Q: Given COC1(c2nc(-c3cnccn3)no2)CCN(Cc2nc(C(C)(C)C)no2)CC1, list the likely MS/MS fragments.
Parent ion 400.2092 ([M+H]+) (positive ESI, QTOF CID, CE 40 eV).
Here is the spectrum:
97.066 21 C6H9O+
99.082 24 C6H11O+
110.061 48 C6H8NO+
122.061 21 C7H8NO+
126.092 203 C7H12NO+
133.052 94 C6H5N4+
173.083 70 C9H9N4+
201.078 218 C10H9N4O+
214.110 43 C11H12N5+
242.105 98 C12H12N5O+
244.120 243 C12H14N5O+
274.131 999 C13H16N5O2+
